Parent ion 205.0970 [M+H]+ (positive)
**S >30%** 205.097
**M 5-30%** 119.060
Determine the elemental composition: C11H12N2O2. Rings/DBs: 7. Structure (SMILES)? CC(Cn1cnc2ccccc21)C(=O)O. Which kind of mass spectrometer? Orbitrap ID-X. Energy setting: NCE 20%.
